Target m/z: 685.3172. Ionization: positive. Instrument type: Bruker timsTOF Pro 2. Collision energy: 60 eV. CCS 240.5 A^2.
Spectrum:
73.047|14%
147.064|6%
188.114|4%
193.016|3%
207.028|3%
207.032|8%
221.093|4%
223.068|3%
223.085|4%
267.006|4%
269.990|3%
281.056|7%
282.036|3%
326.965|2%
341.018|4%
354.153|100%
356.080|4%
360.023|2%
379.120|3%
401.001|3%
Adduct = [2M+Na]+
Neutral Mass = 331.1644
Formula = C16H21N5O3
Precursor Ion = C32H42N10NaO6+
Fragments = 354.153 C16H21N5NaO3+
Rdbe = 9
Groups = amide, piperidine, pyrazole, pyrimidine
Smiles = Cc1cnn(C2CCCN(C(=O)Cn3ccc(=O)n(C)c3=O)C2)c1
